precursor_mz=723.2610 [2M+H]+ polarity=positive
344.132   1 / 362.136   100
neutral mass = 361.1274
formula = C17H19N3O6
instrument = Bruker timsTOF Pro 2
collision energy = 20 eV
ccs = 265.7
